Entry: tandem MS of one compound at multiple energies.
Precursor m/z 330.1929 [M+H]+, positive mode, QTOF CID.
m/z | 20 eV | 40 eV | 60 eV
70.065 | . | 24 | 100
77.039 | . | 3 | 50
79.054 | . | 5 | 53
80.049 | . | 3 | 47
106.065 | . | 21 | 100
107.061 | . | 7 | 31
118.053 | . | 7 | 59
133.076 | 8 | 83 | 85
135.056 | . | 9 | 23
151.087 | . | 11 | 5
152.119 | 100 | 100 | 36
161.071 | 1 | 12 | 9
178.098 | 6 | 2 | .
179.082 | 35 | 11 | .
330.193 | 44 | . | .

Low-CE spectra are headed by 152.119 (C8H14N3+); high-CE spectra are headed by 70.065 (C4H8N+).
What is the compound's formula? C17H23N5O2. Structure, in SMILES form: Cc1cnn(C2CCN(C(=O)c3c[nH]nc3C3CCOCC3)C2)c1.
